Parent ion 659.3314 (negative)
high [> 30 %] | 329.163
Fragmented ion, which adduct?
[2M-H]-
Neutral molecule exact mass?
330.1692
State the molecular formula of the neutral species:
C17H22N4O3
MS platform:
Bruker timsTOF Pro 2
Which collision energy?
20/40/60 eV combined
Collision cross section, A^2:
248.5
